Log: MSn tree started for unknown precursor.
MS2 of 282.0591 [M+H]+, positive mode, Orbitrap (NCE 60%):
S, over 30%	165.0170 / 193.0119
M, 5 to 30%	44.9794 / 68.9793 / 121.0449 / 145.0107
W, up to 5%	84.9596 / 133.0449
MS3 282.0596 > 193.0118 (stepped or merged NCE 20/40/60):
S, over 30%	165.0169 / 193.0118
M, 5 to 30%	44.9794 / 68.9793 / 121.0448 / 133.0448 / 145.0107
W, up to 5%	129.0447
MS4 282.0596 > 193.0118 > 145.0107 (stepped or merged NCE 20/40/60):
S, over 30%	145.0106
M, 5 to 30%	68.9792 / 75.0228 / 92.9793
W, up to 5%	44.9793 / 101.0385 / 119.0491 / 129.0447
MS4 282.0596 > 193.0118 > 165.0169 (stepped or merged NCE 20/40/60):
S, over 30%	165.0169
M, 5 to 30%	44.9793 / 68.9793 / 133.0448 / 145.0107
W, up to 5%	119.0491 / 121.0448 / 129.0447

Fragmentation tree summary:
C13H13FNO3S+ -(C3H7NO2)-> C10H6FOS+ -(CHFO)-> C9H5S+
C13H13FNO3S+ -(C3H7NO2)-> C10H6FOS+ -(CO)-> C9H6FS+
Which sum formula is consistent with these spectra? C13H12FNO3S. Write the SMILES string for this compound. Cc1c(C(=O)NC(C)C(=O)O)sc2ccc(F)cc12.
